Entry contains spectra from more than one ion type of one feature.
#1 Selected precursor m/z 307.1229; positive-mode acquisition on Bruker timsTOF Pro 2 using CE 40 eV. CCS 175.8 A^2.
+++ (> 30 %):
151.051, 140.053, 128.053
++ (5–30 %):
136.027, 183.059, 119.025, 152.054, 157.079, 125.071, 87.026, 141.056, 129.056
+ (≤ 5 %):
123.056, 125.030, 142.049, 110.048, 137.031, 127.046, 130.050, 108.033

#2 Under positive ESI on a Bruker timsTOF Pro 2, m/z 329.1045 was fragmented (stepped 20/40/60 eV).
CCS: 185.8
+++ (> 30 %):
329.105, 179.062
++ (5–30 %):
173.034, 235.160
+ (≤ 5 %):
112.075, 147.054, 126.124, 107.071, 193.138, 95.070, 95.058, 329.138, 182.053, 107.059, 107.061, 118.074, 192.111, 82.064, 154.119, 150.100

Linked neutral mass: 306.1156 from 307.1229 as [M+H]+, 306.1153 from 329.1045 as [M+Na]+
Q: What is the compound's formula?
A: C14H18N4O2S
Q: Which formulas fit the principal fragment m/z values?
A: from the [M+H]+ precursor, 183.059 C8H11N2OS+; 151.051 C7H7N2O2+; 140.053 C7H10NS+; 136.027 C6H4N2O2+; 128.053 C6H10NS+
Q: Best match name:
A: 3-[2-(5-ethyl-1,3-thiazol-2-yl)ethyl]-1-(6-methoxypyridin-3-yl)urea
Q: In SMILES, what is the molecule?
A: COc1ccc(NC(=O)NCCc2ncc(CC)s2)cn1
